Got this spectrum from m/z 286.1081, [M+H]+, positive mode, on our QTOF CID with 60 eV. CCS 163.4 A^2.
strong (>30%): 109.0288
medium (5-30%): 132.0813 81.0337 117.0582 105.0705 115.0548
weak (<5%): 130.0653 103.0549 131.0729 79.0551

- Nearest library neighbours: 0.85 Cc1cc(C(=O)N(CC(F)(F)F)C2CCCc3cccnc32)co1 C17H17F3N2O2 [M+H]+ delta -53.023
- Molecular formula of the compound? C16H15NO4
- Proposed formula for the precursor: C16H16NO4+
- Give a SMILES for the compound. Cc1cc(C(=O)N2CCc3ccccc3C2C(=O)O)co1
